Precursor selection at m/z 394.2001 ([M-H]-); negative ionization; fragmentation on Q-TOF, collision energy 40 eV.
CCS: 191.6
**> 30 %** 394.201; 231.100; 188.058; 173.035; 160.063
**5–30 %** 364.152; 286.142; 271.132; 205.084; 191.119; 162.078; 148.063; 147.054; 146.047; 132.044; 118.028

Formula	C20H25N7O2
Smiles	COc1ccccc1N1CCC(NC(=O)CN(C)c2ncnc3nc[nH]c23)CC1
